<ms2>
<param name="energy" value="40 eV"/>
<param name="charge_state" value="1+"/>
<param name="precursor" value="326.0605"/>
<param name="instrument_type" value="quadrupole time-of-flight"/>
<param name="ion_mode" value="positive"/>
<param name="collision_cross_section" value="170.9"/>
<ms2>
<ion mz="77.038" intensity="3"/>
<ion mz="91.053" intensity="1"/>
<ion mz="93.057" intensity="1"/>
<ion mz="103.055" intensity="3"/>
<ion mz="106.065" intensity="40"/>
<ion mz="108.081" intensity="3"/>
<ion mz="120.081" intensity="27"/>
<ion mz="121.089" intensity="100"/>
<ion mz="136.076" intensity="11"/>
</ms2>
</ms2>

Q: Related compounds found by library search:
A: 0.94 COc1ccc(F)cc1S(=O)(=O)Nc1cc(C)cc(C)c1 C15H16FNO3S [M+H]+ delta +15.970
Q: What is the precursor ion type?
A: [M+H]+
Q: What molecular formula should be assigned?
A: C15H16ClNO3S
Q: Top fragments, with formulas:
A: 121.089 C8H11N+, 120.081 C8H10N+, 108.081 C7H10N+, 106.065 C7H8N+
Q: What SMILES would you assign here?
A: COc1ccc(Cl)cc1S(=O)(=O)Nc1cccc(C)c1C
